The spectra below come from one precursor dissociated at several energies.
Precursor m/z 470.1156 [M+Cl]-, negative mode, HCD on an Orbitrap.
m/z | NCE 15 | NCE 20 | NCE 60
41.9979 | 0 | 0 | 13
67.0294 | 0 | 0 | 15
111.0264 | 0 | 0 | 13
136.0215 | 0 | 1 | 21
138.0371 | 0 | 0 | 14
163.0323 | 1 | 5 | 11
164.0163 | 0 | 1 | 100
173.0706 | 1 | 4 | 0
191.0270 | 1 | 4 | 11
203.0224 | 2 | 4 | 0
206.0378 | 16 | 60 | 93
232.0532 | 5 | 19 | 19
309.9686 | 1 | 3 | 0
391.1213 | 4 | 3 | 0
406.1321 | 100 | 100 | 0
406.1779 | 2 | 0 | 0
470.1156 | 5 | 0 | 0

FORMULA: C21H21N7O2S
SMILES: Cn1c(C(=O)NCCNC(=O)c2c(-n3cnnn3)sc3c2CCC3)cc2ccccc21
